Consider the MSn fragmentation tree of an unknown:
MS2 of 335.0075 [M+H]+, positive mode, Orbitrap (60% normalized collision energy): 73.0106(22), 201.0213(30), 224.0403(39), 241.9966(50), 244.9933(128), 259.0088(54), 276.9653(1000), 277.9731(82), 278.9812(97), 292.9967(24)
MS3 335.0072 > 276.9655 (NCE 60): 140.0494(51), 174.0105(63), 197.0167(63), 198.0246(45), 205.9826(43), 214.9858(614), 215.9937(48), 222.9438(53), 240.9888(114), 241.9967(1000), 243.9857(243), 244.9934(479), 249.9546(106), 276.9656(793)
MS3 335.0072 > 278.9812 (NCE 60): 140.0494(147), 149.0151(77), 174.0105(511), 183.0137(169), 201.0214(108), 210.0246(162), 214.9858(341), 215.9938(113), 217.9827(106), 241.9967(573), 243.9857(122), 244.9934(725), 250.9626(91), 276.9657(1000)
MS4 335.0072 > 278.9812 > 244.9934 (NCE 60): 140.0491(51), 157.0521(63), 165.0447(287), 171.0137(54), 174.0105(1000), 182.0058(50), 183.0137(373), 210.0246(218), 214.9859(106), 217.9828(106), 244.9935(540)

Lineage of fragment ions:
C15H12ClN2OS2+ -(C3H6O)-> C12H6ClN2S2+
C15H12ClN2OS2+ -(C3H4O)-> C12H8ClN2S2+ -(H2S)-> C12H6ClN2S+
{"formula": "C15H11ClN2OS2", "smiles": "s1cc(-c2ccc(Cl)cc2)c2c(SCC(C)=O)ncnc12"}
